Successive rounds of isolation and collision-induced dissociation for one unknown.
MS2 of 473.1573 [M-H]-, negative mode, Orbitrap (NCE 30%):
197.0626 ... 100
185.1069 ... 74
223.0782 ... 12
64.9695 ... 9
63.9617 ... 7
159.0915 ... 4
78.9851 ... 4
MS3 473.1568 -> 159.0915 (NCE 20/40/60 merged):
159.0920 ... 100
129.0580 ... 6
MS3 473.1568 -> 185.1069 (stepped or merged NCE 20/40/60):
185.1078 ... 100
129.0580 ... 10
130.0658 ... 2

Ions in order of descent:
C24H29N2O4S2- -(C14H18O4S2)-> C10H11N2-
C24H29N2O4S2- -(C12H16O4S2)-> C12H13N2-
formula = C24H30N2O4S2
smiles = CC(C)(C)c1ccc(S(=O)(=O)C2CS(=O)(=O)CC2NCCc2c[nH]c3ccccc23)cc1
